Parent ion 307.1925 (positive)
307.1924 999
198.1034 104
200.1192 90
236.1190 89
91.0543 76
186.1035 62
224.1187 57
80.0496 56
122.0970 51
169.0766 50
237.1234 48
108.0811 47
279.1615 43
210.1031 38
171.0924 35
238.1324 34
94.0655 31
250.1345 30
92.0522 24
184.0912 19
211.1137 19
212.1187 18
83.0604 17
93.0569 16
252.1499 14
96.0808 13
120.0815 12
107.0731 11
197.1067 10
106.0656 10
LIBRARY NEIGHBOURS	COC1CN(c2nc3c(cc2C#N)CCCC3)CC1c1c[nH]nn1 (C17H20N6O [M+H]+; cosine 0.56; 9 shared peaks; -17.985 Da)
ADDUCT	[M+H]+
NEUTRAL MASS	306.1844
FORMULA	C19H22N4
DIAGNOSTIC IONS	91.0543 = benzyl/tropylium
GROUPS	tertiary amine, benzene ring, piperazine, pyrrolidine, pyrimidine
SMILES	c1(N2CC3CC2CN3C2CC2)ccnc(Cc2ccccc2)n1
NAME	(1S,4S)-2-(2-benzylpyrimidin-4-yl)-5-cyclopropyl-2,5-diazabicyclo[2.2.1]heptane
INSTRUMENT	Bruker timsTOF Pro 2
COLLISION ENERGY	stepped 20/40/60 eV
CCS	179.9
